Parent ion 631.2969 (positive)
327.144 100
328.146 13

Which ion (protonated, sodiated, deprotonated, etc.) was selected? [2M+Na]+. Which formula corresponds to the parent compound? C15H20N4O3. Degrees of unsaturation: 8. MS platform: Bruker timsTOF Pro 2. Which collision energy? 20/40/60 eV combined. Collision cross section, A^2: 244.7.
